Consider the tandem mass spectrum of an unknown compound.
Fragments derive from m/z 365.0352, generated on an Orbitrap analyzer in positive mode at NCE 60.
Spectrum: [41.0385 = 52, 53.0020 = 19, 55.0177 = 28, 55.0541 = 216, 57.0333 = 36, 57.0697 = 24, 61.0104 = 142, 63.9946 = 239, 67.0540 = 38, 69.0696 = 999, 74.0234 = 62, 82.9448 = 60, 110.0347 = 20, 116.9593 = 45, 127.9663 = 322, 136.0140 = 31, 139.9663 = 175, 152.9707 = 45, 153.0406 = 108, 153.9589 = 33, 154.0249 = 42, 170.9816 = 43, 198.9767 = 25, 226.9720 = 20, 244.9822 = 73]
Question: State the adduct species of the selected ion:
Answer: [M+H]+
Question: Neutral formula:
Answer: C12H20Cl4N2O2
Question: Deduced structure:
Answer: O=C(NCCCCCCCCNC(=O)C(Cl)Cl)C(Cl)Cl
